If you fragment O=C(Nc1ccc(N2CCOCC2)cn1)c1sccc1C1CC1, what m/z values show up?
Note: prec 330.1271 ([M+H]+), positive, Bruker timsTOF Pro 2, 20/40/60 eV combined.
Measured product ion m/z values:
strong (30-100%): [123.027 [C7H7S+]	330.128 [C17H20N3O2S+]]
medium (5-30%): [77.039	79.054	151.022 [C8H7OS+]	163.087 [C9H11N2O+]	178.098 [C9H12N3O+]	206.093 [C10H12N3O2+]	228.071	312.118 [C17H18N3OS+]]
weak (0-5%): [97.011 [C5H5S+]	227.065 [C13H11N2S+]]
